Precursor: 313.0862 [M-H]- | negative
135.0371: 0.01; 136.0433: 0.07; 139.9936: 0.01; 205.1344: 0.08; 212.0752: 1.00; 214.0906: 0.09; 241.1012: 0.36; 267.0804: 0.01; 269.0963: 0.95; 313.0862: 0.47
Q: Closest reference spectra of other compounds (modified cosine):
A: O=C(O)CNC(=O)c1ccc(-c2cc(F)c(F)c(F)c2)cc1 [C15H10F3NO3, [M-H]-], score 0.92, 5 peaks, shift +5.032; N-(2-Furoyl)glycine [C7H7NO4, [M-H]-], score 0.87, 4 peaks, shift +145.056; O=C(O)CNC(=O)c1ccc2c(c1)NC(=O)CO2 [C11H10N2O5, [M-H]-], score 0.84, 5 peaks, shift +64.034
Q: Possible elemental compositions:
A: C13H18N2O5S (-0.5 ppm), C19H16F2S (-1.9 ppm), C9H12ClFN10 (+5.0 ppm), C13H21ClF2O2S (+5.1 ppm); 63 CHNOPSFCl formulas within 10 ppm
Q: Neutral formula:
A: C13H18N2O5S
Q: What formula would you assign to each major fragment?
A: 269.0963 C12H17N2O3S-; 241.1012 C11H17N2O2S-; 214.0906 C10H16NO2S-; 212.0752 C10H14NO2S-; 136.0433 C4H10NO2S-
Q: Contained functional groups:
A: carboxylic acid, amide, sulfonamide, benzene ring
Q: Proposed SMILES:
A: c1cc(S(=O)(=O)NC(C)(C)C)ccc1C(=O)NCC(=O)O
Q: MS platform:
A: Bruker timsTOF Pro 2
Q: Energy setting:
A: 20 eV
Q: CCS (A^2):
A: 184.6
